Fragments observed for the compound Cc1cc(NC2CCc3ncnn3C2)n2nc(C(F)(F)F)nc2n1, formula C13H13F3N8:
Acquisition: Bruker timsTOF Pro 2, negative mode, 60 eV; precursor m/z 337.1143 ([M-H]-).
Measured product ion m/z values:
- dominant [> 30 %]: 119.0360, 151.0241, 175.0233
- intermediate [5–30 %]: 188.0319, 200.0182 [C6HF3N5-], 214.0347 [C7H3F3N5-], 215.0409, 216.0502 [C7H5F3N5-]
- minor [≤ 5 %]: 92.0371, 106.0418 [C5H4N3-], 161.0072, 174.0158, 200.0240, 215.0523
CCS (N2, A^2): 176.5
